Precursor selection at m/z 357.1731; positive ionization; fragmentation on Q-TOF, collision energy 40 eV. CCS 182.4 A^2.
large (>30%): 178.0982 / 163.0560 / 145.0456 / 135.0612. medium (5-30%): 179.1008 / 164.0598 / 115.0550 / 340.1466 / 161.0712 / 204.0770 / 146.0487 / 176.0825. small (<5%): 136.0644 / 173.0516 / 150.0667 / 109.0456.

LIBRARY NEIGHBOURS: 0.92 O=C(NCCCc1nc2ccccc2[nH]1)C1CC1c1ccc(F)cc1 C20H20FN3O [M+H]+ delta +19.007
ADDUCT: [M+H]+
NEUTRAL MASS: 356.1649
FORMULA: C19H21FN4O2
NEUTRAL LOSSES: H3N (ammonia) to 340.1466
SMILES: Fc1ccccc1C1CC1C(=O)N1CCC(c2nc(C(N)=O)c[nH]2)CC1
